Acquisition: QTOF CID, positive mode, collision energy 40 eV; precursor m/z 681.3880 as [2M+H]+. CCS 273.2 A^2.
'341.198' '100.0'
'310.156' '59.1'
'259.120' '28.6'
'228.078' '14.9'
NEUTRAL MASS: 340.1899
FORMULA: C19H24N4O2
FRAGMENTS: 341.198 C19H25N4O2+; 310.156 C18H20N3O2+; 259.120 C13H15N4O2+; 228.078 C12H10N3O2+
GROUPS: amide; benzene ring; pyrazole
SMILES: O=C(Nc1cccc(C(=O)NC)c1C)c1cnn(C2CCCCC2)c1
